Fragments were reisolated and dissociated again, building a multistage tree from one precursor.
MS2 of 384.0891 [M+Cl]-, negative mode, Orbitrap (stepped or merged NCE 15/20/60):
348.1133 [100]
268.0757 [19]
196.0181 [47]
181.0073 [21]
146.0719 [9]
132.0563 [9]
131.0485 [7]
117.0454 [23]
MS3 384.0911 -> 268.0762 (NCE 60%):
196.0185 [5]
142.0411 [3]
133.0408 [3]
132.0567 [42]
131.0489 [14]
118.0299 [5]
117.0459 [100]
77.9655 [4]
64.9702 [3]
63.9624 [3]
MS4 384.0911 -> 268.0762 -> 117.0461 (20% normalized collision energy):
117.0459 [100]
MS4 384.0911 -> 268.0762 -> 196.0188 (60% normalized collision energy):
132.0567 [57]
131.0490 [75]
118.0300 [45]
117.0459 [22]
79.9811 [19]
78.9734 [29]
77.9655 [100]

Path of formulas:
C15H19ClN5O3S- -(C4H5ClN2)-> C11H14N3O3S- -(C4H9NO3S)-> C7H5N2-
C15H19ClN5O3S- -(C4H5ClN2)-> C11H14N3O3S- -(C4H8O)-> C7H6N3O2S-
{"formula": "C15H19N5O3S", "smiles": "CC(C)(O)CNS(=O)(=O)c1ccc(C#N)cc1NCc1ccn[nH]1"}
